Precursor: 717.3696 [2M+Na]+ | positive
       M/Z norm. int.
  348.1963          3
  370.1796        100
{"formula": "C20H26FNO3", "precursor_ion": "C40H52F2N2NaO6+", "instrument": "Bruker timsTOF Pro 2", "collision_energy": "40 eV", "ccs": "272.1"}
